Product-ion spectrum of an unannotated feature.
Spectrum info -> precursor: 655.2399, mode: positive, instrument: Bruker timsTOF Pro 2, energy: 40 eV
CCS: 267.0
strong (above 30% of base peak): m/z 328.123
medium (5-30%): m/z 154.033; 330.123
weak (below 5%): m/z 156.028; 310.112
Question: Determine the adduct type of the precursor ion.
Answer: [2M+H]+
Question: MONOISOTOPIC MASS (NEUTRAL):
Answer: 327.1154
Question: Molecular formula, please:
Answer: C16H17N5OS
Question: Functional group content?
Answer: amide; benzene ring; thiazole
Question: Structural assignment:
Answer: CC(C)c1nc(C(=O)Nc2cccc(-c3ncn(C)n3)c2)cs1
